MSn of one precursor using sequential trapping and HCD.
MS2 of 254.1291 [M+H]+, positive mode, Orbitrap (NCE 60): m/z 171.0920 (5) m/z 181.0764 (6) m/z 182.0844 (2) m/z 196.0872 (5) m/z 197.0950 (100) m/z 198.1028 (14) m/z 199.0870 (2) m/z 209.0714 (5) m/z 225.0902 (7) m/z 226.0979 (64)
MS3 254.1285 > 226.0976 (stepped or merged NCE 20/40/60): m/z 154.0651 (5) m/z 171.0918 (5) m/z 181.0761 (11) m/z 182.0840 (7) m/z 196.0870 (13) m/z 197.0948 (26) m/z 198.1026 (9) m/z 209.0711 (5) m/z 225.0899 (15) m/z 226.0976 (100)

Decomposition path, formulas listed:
C15H16N3O+ -(C2H4)-> C13H12N3O+
1. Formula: C15H15N3O
2. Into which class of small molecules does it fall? Benzoquinolines
3. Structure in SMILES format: CCOc1ccc2nc3cc(N)ccc3c(N)c2c1
4. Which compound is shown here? Ethacridine
